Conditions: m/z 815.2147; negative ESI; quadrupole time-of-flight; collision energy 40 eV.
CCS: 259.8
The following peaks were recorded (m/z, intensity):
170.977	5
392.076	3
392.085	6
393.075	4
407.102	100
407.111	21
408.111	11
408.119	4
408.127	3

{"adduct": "[2M-H]-", "formula": "C17H20N4O6S", "smiles": "COc1ccc(S(=O)(=O)N2CCN(C(=O)c3ccc(=O)[nH]n3)CC2)cc1OC", "name": "6-[4-(3,4-dimethoxybenzenesulfonyl)piperazine-1-carbonyl]-2,3-dihydropyridazin-3-one"}
